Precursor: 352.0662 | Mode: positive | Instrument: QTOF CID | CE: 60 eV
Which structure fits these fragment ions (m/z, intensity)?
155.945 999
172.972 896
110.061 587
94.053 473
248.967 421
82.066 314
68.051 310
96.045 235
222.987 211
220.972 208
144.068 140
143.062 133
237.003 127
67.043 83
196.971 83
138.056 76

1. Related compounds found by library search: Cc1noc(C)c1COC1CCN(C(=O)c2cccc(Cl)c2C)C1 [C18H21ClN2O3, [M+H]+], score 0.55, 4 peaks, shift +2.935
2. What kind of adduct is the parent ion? [M+H]+
3. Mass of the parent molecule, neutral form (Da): 351.0582
4. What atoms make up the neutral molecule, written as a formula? C15H18BrN3O2
5. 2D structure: Cc1noc(C)c1CC(=O)N(c1ccc(Br)cn1)C(C)C
6. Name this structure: N-(5-bromopyridin-2-yl)-2-(3,5-dimethyl-1,2-oxazol-4-yl)-N-(propan-2-yl)acetamide
